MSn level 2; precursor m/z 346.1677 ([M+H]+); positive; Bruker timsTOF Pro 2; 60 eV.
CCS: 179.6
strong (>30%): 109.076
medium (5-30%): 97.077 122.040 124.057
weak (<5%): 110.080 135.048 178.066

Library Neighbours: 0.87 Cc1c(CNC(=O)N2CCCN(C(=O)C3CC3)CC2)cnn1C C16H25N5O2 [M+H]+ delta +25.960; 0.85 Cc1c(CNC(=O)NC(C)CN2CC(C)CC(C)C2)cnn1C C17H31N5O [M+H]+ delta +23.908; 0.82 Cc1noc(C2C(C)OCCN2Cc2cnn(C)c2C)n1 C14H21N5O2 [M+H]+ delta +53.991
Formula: C17H20FN5O2
Groups: lactam, urea, benzene ring, pyrazole, aryl fluoride
Smiles: Cc1c(CNC(=O)NC2CCN(c3ccccc3F)C2=O)cnn1C
